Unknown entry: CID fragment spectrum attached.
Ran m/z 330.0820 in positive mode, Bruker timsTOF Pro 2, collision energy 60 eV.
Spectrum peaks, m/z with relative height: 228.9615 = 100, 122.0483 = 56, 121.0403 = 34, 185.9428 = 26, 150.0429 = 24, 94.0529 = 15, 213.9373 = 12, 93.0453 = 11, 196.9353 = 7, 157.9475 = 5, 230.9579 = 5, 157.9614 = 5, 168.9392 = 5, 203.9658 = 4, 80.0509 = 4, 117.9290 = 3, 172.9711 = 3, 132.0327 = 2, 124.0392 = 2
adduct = [M+H]+
formula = C13H20BrN3O2
smiles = CCCN(CCC)C(=O)Nc1cc(=O)n(C)cc1Br
